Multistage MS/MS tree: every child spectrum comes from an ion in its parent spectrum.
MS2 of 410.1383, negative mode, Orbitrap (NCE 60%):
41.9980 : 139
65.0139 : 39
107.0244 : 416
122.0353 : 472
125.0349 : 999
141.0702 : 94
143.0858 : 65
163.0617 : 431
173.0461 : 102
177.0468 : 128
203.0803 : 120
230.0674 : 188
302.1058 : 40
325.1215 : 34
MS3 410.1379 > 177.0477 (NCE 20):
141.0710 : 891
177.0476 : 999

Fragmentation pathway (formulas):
C21H21ClN5O2- -(C10H11N5O2)-> C11H10Cl-
adduct: [M-H]-
formula: C21H22ClN5O2
smiles: Cc1cc(NC(=O)C2(c3ccc(Cl)cc3)CCCC2)n(-c2nc(=O)cc(C)[nH]2)n1
